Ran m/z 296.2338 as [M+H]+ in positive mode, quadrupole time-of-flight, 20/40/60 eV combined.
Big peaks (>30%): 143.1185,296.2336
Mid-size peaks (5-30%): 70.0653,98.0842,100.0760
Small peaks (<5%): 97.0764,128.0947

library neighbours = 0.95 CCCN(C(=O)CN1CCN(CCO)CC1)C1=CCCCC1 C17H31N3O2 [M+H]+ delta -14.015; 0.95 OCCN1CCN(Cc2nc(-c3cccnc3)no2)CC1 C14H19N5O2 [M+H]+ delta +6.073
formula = C16H29N3O2
fragments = 143.1185 C7H15N2O+; 128.0947 C6H12N2O+; 100.0760 C5H10NO+; 98.0842 C5H10N2+; 97.0764 C5H9N2+; 70.0653 C4H8N+
groups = amide; alcohol; tertiary amine; piperazine
smiles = CCN(C(=O)CN1CCN(CCO)CC1)C1=CCCCC1
name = N-(cyclohex-1-en-1-yl)-N-ethyl-2-[4-(2-hydroxyethyl)piperazin-1-yl]acetamide
